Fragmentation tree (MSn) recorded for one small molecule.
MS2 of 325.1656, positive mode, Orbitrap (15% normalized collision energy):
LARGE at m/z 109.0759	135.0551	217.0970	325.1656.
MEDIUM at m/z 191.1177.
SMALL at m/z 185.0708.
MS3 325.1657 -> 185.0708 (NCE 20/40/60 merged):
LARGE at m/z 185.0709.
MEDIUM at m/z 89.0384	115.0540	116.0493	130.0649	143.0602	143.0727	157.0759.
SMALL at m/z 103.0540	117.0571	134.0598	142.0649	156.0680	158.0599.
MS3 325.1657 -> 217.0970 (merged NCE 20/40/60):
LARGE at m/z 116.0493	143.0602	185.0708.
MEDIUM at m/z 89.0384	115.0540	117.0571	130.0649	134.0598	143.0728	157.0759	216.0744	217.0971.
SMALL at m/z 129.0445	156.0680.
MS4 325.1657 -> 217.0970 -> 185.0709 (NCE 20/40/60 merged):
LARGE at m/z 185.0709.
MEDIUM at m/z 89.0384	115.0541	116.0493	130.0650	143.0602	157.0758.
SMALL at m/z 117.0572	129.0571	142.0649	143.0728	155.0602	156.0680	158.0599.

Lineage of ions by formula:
C18H21N4O2+ -(C7H12N2O)-> C11H9N2O+
C18H21N4O2+ -(C6H8N2)-> C12H13N2O2+ -(CH4O)-> C11H9N2O+
1. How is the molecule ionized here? [M+H]+
2. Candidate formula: C18H20N4O2
3. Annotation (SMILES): COCCn1cc(NC(=O)NCc2ccccn2)c2ccccc21
